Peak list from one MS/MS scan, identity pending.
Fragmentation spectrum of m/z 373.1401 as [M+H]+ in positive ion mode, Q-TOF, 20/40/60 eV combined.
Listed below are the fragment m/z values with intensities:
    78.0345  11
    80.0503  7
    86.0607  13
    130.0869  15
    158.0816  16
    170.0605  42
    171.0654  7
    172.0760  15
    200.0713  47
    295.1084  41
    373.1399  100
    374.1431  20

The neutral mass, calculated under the [M+H]+ assumption, is 373.1401 - 1.0073 = 372.1328 Da.
How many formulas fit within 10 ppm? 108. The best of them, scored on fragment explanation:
C12H20N8O4S 0.0 ppm, 91%
C10H22FN6O6P +1.5 ppm, 91%
C19H20N2O6 +1.8 ppm, 91%
Coverage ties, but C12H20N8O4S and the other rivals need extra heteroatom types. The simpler C19H20N2O6 is right (+1.8 ppm; RDBE 11).
The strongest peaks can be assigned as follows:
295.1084 C17H15N2O3+, loss of C2H6O3
200.0713 C12H10NO2+, loss of C7H11NO4
172.0760 C11H10NO+, loss of C8H11NO5
170.0605 C11H8NO+, loss of C8H13NO5
158.0816 C7H12NO3+, loss of C12H9NO3
130.0869 C6H12NO2+, loss of C13H9NO4
86.0607 C4H8NO+, loss of C15H13NO5
80.0503 C5H6N+, loss of C14H15NO6
78.0345 C5H4N+, loss of C14H17NO6
Fragment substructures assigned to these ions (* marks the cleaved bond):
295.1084 *C1CC(*)N(C(=O)COc2ccc(Oc3ccccn3)cc2)C1
200.0713 *COc1ccc(Oc2ccccn2)cc1
172.0760 *c1ccc(Oc2ccccn2)cc1
170.0605 *c1ccc(Oc2ccccn2)cc1
The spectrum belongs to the C19H20N2O6 compound COC(=O)C1CC(O)CN1C(=O)COc1ccc(Oc2ccccn2)cc1.
